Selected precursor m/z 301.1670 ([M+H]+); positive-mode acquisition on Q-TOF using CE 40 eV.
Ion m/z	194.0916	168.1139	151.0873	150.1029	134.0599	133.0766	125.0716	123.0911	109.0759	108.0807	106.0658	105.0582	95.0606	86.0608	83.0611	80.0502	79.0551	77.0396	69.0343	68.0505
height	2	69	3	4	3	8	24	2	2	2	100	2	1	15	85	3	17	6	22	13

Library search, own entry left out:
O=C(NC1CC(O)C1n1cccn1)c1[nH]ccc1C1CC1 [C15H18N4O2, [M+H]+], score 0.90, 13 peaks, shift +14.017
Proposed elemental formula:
C16H20N4O2
Assigned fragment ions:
168.1139 C8H14N3O+, 125.0716 C6H9N2O+, 106.0658 C7H8N+, 83.0611 C4H7N2+, 69.0343 C4H5O+
Q: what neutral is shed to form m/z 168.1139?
C8H7NO
Give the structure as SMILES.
Cc1cnn(C2C(O)CC2NC(=O)c2[nH]ccc2C2CC2)c1
Compound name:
3-cyclopropyl-N-[(1S,2R,3R)-3-hydroxy-2-(4-methyl-1H-pyrazol-1-yl)cyclobutyl]-1H-pyrrole-2-carboxamide
